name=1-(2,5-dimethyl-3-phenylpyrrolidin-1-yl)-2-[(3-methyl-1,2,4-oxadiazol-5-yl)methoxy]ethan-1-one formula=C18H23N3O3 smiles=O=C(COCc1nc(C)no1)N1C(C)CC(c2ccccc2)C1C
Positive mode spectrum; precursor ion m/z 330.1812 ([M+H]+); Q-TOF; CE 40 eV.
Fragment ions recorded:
91.055; 12
97.040; 21
105.070; 6
115.055; 9
117.070; 100
127.051; 45
131.086; 12
159.117; 8
Collision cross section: 180.7
